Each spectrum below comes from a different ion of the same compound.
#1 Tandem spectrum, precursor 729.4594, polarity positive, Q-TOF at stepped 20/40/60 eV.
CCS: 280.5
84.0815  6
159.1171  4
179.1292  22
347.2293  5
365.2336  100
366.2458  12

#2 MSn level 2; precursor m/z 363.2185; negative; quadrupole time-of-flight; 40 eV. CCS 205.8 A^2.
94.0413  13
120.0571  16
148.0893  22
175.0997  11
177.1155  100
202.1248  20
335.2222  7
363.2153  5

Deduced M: 364.2261 from 729.4594 as [2M+H]+, 364.2258 from 363.2185 as [M-H]-.
1. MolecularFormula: C22H28N4O
2. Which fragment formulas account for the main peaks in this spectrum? from the [2M+H]+ precursor, 365.2336 C22H29N4O+, 179.1292 C9H15N4+, 159.1171 C12H15+, 84.0815 C5H10N+
3. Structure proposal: O=C(C1CCC(c2ccccc2)CC1)N1CCC(Nc2cccnn2)CC1
